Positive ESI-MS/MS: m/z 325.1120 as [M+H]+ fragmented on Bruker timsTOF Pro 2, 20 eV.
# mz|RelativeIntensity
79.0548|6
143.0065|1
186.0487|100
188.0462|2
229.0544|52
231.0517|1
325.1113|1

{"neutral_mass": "324.1041", "fragments": "229.0544 C10H11ClFN2O+, 186.0487 C9H10ClFN+", "formula": "C16H18ClFN2O2", "smiles": "O=C(NC1C=CC(CO)C1)NC1CC1c1c(F)cccc1Cl"}
